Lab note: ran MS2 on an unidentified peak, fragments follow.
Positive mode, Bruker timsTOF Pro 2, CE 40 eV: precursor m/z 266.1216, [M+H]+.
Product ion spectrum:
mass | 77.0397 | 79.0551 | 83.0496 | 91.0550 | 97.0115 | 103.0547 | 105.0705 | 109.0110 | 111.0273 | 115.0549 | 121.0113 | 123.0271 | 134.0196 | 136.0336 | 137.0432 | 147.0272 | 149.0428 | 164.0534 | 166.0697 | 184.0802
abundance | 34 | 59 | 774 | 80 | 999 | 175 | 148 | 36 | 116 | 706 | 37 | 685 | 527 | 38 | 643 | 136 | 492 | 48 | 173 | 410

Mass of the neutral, [M+H]+ basis: 266.1216 - 1.0073 = 265.1143 Da
Against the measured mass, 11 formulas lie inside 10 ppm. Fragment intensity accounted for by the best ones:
C11H20FNO3S -1.8 ppm, 38%
C14H19NO2S +2.5 ppm, 100%
C11H17F2NO4 +6.6 ppm, 46%
C7H16FN7OS +8.4 ppm, 99%
Final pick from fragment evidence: C14H19NO2S, at +2.5 ppm, RDBE 6.
With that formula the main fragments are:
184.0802 C9H14NOS+, loss of C5H6O
166.0697 C9H12NS+, loss of C5H8O2
149.0428 C9H9S+, loss of C5H11NO2
147.0272 C9H7S+, loss of C5H13NO2
137.0432 C8H9S+, loss of C6H11NO2
134.0196 C8H6S+, loss of C6H14NO2
123.0271 C7H7S+, loss of C7H13NO2
97.0115 C5H5S+, loss of C9H15NO2
83.0496 C5H7O+, loss of C9H13NOS
Output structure O=C(C1CC1C)N1CC(CO)C(c2ccsc2)C1, formula C14H19NO2S.
